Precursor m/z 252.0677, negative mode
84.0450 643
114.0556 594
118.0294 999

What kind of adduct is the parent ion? [M-H]-. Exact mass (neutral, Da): 253.0750. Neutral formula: C12H12FNO4. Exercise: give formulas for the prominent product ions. 118.0294 C7H4NO-; 114.0556 C5H8NO2-; 84.0450 C4H6NO-. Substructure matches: carboxylic acid; amide; benzene ring; aryl fluoride. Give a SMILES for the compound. O=C(O)c1ccc(F)c(NC(=O)C2CCCO2)c1. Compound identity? 4-fluoro-3-[(2S)-oxolane-2-amido]benzoic acid. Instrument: Orbitrap ID-X. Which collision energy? 60% (normalized).
